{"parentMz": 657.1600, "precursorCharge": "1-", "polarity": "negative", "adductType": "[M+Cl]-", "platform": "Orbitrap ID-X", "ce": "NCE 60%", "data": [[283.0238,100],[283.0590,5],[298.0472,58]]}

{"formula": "C29H34O15", "fragments": "298.0472 C16H10O6-", "class": "Phenylpropanoids and polyketides > Flavonoids > Flavonoid glycosides", "np_class": "Shikimates and Phenylpropanoids / Flavonoids / Flavones", "groups": "phenol; alcohol; methoxy; glycoside; benzene ring", "smiles": "COc1ccc(-c2cc(=O)c3c(O)c(OC)c(OC4OC(COC5OC(C)C(O)C(O)C5O)C(O)C(O)C4O)cc3o2)cc1", "name": "Pectolinarin", "main_genus": "Cirsium"}
